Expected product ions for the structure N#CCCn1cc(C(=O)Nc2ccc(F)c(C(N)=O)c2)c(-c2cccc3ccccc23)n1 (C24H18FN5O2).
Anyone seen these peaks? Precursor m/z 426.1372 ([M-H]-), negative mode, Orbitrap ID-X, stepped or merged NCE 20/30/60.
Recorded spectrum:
- S (>30%): 193.0770 [C13H9N2-],373.1106 [C21H14FN4O2-]
- M (5-30%): 41.9981 [CNO-],153.0469 [C7H6FN2O-],330.1048 [C20H13FN3O-],426.1371 [C24H17FN5O2-]
- W (<5%): 110.0409 [C6H5FN-],165.0710
